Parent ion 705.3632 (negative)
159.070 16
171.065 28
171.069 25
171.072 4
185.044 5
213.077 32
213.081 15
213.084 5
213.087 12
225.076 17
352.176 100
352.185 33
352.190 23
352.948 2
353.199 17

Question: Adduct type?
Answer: [2M-H]-
Question: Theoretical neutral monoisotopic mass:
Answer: 353.1852
Question: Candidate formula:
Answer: C19H23N5O2
Question: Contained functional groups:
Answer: amide; pyridine; pyrazole
Question: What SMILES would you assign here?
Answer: O=C(Nc1cc(-c2ccncc2)n[nH]1)C1CN(C(=O)C2CCCCC2)C1
Question: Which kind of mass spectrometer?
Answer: Bruker timsTOF Pro 2
Question: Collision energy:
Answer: 60 eV
Question: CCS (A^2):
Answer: 279.0
